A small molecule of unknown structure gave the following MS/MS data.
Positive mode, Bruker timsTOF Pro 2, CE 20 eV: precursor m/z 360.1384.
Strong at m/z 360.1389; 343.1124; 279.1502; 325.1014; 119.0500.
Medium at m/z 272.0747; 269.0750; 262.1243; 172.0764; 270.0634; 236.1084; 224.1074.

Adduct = [M+H]+
Formula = C18H21N3O3S
Smiles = C1CC1NS(=O)(=O)c1cc(NC(=O)c2cccc(CN)c2)ccc1C
Name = 3-(aminomethyl)-N-[3-(cyclopropylsulfamoyl)-4-methylphenyl]benzamide
